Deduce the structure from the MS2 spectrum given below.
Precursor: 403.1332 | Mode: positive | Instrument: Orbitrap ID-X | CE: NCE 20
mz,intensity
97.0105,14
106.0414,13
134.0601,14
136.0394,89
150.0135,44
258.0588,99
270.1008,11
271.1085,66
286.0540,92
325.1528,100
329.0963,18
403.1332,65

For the [M+H]+ case the neutral comes to 403.1332 - 1.0073 = 402.1259 Da.
Note: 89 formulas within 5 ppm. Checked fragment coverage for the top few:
C13H28ClN4O4PS +0.5 ppm, 62%
C19H20FN4O3P +0.5 ppm, 72%
C13H22N8O3S2 +0.7 ppm, 82%
C18H16F2N6O3 +1.8 ppm, 72%
C20H22N2O5S +2.4 ppm, 82%
Tie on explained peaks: C20H22N2O5S vs C13H22N8O3S2. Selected C20H22N2O5S at +2.4 ppm, RDBE 11.
Proposed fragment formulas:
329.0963 C17H17N2O3S+, loss of C3H6O2 (methyl acetate or propionic acid)
286.0540 C15H12NO3S+, loss of C5H11NO2
271.1085 C15H15N2O3+, loss of C5H8O2S
258.0588 C14H12NO2S+, loss of C6H11NO3
150.0135 C8H6OS+, loss of C12H17N2O4
136.0394 C7H6NO2+, loss of C13H17NO3S
134.0601 C8H8NO+, loss of C12H15NO4S
Observed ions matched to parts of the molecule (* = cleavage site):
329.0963 *C1CSC(Cc2ccc(OCc3ccc([N+](=O)[O-])cc3)cc2)N1
286.0540 *SC(*)Cc1ccc(OCc2ccc([N+](=O)[O-])cc2)cc1
271.1085 *NC(*)Cc1ccc(OCc2ccc([N+](=O)[O-])cc2)cc1
136.0394 *Cc1ccc([N+](=O)[O-])cc1
These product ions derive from CCOC(=O)C1CSC(Cc2ccc(OCc3ccc([N+](=O)[O-])cc3)cc2)N1, molecular formula C20H22N2O5S.
